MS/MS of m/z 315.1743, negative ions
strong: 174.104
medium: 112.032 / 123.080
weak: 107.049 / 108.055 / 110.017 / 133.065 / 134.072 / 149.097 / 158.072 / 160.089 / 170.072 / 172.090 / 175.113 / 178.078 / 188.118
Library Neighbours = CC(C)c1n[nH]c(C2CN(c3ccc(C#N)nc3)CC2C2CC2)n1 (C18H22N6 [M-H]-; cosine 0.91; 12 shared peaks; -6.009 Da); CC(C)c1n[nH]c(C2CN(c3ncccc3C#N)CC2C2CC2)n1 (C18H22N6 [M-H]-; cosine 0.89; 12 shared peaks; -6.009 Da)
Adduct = [M-H]-
Neutral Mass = 316.1812
Candidate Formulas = C16H21FN6 (+1.3 ppm), C15H28N2O3S (-1.5 ppm), C23H24O (-3.6 ppm), C15H25FN2O4 (+5.5 ppm), C11H27F2N4O2P (-7.6 ppm); 23 CHNOPSFCl formulas within 10 ppm
Formula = C16H21FN6
Precursor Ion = C16H20FN6-
Fragments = 188.118 C11H14N3-, 174.104 C10H12N3-, 112.032 C4H3FN3-
Rdbe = 9
Smiles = CC(C)c1n[nH]c(C2CN(c3cc(F)ncn3)CC2C2CC2)n1
Name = 4-[(3R,4R)-3-cyclopropyl-4-[3-(propan-2-yl)-1H-1,2,4-triazol-5-yl]pyrrolidin-1-yl]-6-fluoropyrimidine
Instrument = Bruker timsTOF Pro 2
Collision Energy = 60 eV
Ccs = 180.1
